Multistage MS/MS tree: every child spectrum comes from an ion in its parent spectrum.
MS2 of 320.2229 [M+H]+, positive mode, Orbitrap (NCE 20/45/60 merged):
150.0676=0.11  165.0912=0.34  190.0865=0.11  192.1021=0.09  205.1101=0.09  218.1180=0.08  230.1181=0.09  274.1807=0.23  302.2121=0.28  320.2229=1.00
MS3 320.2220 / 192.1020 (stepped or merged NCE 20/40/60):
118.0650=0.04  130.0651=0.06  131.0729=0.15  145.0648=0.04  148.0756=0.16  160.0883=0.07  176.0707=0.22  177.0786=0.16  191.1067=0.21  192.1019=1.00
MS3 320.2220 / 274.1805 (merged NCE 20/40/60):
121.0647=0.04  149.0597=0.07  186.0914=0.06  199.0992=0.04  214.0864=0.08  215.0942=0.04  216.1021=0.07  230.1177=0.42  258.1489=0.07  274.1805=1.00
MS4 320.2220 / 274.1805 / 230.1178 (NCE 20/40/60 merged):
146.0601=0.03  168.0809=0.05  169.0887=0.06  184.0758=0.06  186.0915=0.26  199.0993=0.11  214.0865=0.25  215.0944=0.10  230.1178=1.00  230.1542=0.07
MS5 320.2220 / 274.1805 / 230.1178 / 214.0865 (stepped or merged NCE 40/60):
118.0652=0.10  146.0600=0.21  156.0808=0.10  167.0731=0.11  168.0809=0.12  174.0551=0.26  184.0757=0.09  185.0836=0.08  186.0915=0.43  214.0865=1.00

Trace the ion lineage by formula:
C19H30NO3+, minus C8H16O gives C11H14NO2+
C19H30NO3+, minus C2H6O gives C17H24NO2+, minus C3H8 gives C14H16NO2+, minus CH4 gives C13H12NO2+
What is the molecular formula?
C19H29NO3
Is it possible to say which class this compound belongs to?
Tetrahydroisoquinolines
Annotation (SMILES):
C12CC(O)C(CC(C)C)CN1CCc1cc(OC)c(OC)cc12
